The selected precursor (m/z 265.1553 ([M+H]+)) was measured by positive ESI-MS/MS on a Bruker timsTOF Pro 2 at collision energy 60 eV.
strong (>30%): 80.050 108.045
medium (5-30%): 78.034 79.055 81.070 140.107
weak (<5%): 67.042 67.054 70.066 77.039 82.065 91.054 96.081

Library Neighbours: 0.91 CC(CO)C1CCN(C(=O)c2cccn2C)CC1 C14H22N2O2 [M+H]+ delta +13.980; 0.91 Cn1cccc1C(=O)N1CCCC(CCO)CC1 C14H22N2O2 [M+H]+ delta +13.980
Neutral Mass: 264.1474
Formula: C14H20N2O3
Precursor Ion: C14H21N2O3+
Groups: carboxylic acid, amide, piperidine
Smiles: Cn1cccc1C(=O)N1CCCCC1CCC(=O)O
